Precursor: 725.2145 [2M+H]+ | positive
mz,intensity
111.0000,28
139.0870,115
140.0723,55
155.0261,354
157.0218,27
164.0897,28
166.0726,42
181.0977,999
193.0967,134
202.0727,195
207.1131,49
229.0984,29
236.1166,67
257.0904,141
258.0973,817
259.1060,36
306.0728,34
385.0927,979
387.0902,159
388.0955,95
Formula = C18H19ClN2O4
Fragments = 193.0967 C10H13N2O2+, 181.0977 C9H13N2O2+, 155.0261 C8H8ClO+
Smiles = COc1ccc(NC(C)=O)cc1NC(=O)C(C)Oc1cccc(Cl)c1
Instrument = Bruker timsTOF Pro 2
Collision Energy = 60 eV
Ccs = 252.7
